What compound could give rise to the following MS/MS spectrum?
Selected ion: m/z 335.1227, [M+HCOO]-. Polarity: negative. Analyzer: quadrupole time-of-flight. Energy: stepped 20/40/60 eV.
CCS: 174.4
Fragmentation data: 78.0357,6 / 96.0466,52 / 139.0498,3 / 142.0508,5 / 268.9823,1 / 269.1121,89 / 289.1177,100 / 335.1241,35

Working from [M+HCOO]-: M = 335.1227 - 44.9982 = 290.1245 Da.
Accurate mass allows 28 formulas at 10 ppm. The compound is C13H17F3N2O2 (+1.0 ppm, 5 rings plus double bonds).
Candidate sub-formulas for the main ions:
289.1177 C13H16F3N2O2-, loss of formic acid from the adduct (CH2O2)
139.0498 C4H6F3N2-, loss of C10H12O4
Formula C13H17F3N2O2 - structure O=C(NCc1ccco1)NC1CCCC(C(F)(F)F)C1.
